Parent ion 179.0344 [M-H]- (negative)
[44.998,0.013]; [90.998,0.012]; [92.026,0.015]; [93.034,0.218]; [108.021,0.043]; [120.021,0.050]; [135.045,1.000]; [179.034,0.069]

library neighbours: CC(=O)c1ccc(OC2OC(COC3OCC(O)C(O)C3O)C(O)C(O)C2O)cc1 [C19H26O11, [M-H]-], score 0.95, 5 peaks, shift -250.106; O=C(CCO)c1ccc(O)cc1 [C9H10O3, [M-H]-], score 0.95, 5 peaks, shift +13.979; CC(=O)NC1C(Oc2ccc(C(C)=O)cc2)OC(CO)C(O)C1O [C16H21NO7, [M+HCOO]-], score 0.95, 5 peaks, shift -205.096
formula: C9H8O4
smiles: CC(=O)c1ccc(O)c(C(=O)O)c1
name: 5-Acetylsalicylic acid
instrument: Orbitrap ID-X
collision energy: NCE 30%
